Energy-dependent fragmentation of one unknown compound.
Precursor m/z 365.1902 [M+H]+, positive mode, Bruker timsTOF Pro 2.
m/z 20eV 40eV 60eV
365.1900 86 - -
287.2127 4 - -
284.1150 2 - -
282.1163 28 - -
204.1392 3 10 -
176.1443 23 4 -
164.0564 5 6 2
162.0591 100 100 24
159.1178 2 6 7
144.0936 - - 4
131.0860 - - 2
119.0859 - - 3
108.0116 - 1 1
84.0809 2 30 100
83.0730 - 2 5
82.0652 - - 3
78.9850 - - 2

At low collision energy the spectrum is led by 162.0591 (C6H12NO2S+); at high energy, 84.0809 (C5H10N+) takes over.
Major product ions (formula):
204.1392 C13H18NO+, 176.1443 C12H18N+, 162.0591 C6H12NO2S+, 84.0809 C5H10N+
Formula:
C19H28N2O3S
Any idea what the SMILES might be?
c1(C)cc(C)cc(C2CCN(C(=O)C3CCCCN3S(C)(=O)=O)C2)c1
